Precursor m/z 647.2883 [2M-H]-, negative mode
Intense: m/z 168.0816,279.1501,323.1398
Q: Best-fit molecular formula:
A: C19H20N2O3
Q: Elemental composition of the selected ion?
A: C38H39N4O6-
Q: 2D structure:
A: O=C(O)C1CCCN(C(=O)c2cc(C3CC3)nc3ccccc23)C1
Q: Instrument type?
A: Bruker timsTOF Pro 2
Q: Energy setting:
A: 60 eV
Q: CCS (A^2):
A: 251.3
